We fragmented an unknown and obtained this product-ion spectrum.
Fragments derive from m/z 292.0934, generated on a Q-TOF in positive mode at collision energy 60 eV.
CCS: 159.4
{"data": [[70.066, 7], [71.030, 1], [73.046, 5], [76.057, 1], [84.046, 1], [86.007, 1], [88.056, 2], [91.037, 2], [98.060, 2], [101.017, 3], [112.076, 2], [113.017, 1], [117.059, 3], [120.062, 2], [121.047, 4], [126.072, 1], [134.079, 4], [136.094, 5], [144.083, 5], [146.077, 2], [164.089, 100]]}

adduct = [M+H]+
formula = C11H15F2N3O2S
smiles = CC1(C(F)F)CN(CC(=O)Nc2nccs2)CCO1
